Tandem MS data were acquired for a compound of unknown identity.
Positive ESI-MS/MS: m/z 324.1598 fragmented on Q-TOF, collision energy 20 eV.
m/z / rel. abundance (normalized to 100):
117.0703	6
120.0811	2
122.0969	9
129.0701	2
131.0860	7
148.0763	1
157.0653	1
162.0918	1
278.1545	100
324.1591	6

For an [M+H]+ ion, the uncharged species has mass 324.1598 - 1.0073 = 323.1525 Da.
A 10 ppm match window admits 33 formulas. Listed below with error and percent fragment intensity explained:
C20H21NO3 +1.2 ppm, 100%
C10H19F2N7O3 +2.4 ppm, 88%
C14H22N5O2P +4.4 ppm, 100%
Rather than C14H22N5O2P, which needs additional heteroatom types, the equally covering C20H21NO3 is selected (+1.2 ppm, RDBE 11).
Going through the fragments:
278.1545 C19H20NO+, loss of formic acid (or H2O + CO) (CH2O2)
131.0860 C10H11+, loss of C10H11NO3
122.0969 C8H12N+, loss of C12H10O3
117.0703 C9H9+, loss of C11H13NO3
Substructures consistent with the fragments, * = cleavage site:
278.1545 *C(C)c1cccc(NC(=O)CC2CCc3ccccc32)c1
131.0860 *CC1CCc2ccccc21
122.0969 *Nc1cccc(C(*)C)c1
117.0703 *C1CCc2ccccc21
Our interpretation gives 2-{3-[2-(2,3-dihydro-1H-inden-1-yl)acetamido]phenyl}propanoic acid (C20H21NO3): CC(C(=O)O)c1cccc(NC(=O)CC2CCc3ccccc32)c1
